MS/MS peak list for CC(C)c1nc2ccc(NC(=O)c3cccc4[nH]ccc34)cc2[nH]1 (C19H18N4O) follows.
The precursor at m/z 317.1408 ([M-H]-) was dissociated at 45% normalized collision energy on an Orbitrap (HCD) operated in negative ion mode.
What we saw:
High (>30%): 116.0499; 174.1027; 317.1396
Mid (5-30%): 200.0818
